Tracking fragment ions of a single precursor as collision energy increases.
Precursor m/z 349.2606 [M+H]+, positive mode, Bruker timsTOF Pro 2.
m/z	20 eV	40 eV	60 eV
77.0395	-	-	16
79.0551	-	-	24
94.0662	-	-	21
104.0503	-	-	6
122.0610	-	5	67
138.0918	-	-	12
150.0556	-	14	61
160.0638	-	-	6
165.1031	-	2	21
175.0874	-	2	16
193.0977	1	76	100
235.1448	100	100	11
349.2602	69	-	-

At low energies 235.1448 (C13H19N2O2+) dominates the spectrum; 193.0977 (C10H13N2O2+) does so at high energies.
Q: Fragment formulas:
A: 235.1448 C13H19N2O2+, 193.0977 C10H13N2O2+, 175.0874 C10H11N2O+, 165.1031 C9H13N2O+, 150.0556 C8H8NO2+, 138.0918 C8H12NO+, 122.0610 C7H8NO+, 94.0662 C6H8N+
Q: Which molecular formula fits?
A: C19H32N4O2
Q: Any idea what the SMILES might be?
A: CCCN(CCN1CCN(CC)CC1)C(=O)c1cc(CC)[nH]c(=O)c1
